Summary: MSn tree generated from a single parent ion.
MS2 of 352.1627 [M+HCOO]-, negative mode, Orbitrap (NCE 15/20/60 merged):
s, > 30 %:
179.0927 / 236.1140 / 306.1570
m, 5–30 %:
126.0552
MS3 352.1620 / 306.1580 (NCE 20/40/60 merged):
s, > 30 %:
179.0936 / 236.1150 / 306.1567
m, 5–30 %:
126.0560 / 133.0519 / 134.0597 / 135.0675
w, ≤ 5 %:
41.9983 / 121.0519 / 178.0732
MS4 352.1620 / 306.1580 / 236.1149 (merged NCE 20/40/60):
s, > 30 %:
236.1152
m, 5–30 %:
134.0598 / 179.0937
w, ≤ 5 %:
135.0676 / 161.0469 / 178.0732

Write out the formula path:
C15H22N5O5-, minus CH2O2 gives C14H20N5O3-, minus C4H6O gives C10H14N5O2-
FORMULA	C14H21N5O3
SMILES	CCCC(=O)NCC(=O)Nc1cnc(N2CCOCC2)nc1
